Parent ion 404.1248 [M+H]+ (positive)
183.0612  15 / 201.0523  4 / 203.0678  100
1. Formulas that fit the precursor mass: C14H19ClFN7O4 (+1.0 ppm), C13H19FN7O5P (+1.5 ppm), C23H13N7O (-1.6 ppm), C20H19F2N3O2S (+2.3 ppm), C18H19FN5O3P (-8.5 ppm); 166 CHNOPSFCl formulas within 10 ppm
2. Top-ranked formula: C20H19F2N3O2S
3. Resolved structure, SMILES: O=c1[nH]nc(SC(c2ccc(F)cc2)c2ccc(F)cc2)n1CC1CCCO1
4. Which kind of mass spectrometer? Bruker timsTOF Pro 2
5. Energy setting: 40 eV
6. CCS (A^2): 191.7
